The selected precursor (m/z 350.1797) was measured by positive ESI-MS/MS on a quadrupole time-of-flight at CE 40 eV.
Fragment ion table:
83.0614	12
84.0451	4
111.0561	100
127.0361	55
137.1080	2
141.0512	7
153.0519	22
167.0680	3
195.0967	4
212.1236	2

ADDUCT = [M+H]+
NEUTRAL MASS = 349.1714
FORMULA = C17H21F2N5O
RDBE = 9
GROUPS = amide; primary amine; benzene ring; pyrrolidine; aryl fluoride
SMILES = CC1(Cc2ccc(F)c(F)c2)CCCN1C(=O)c1cn(CCN)nn1
